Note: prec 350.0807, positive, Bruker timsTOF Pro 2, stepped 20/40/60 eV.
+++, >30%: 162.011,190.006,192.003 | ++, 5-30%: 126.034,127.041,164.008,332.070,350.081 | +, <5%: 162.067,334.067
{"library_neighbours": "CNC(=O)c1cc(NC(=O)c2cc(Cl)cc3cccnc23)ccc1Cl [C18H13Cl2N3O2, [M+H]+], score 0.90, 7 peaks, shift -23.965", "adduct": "[M+H]+", "formula": "C18H12ClN5O", "rdbe": "15", "smiles": "c1cc(C(=O)Nc2ccc(-c3nnc[nH]3)cc2)c2ncccc2c1Cl", "name": "5-chloro-N-[4-(4H-1,2,4-triazol-3-yl)phenyl]quinoline-8-carboxamide"}
